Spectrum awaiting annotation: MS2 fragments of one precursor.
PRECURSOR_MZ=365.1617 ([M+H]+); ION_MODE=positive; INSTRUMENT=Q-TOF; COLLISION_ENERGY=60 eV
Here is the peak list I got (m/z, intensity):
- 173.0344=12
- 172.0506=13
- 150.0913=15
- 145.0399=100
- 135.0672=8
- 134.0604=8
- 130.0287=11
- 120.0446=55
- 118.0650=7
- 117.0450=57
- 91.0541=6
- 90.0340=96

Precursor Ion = C20H21N4O3+
Formula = C20H20N4O3
Smiles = COc1ccccc1N1CCN(C(=O)c2n[nH]c(=O)c3ccccc23)CC1
